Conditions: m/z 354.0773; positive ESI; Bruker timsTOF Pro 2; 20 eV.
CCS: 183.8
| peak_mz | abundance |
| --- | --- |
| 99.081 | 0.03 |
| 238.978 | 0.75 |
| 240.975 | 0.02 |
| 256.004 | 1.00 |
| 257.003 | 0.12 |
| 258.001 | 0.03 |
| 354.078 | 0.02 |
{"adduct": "[M+H]+", "neutral_mass": "353.0698", "formula": "C16H17Cl2N3O2", "groups": "amide; benzene ring; pyrazole; aryl chloride", "smiles": "O1CCC(C)(NC(=O)c2ccn(-c3ccc(Cl)c(Cl)c3)n2)CC1", "name": "1-(3,4-dichlorophenyl)-N-(4-methyloxan-4-yl)-1H-pyrazole-3-carboxamide"}
